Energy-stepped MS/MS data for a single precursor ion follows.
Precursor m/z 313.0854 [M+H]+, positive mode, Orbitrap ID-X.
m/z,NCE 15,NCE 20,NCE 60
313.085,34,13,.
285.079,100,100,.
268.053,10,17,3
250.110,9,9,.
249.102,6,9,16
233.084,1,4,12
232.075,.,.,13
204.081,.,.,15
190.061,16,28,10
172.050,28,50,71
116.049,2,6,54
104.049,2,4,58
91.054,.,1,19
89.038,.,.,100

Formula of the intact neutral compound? C16H13ClN4O
Resolved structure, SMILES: Cc1ccc(NC(=O)c2n[nH]nc2-c2ccccc2)cc1Cl
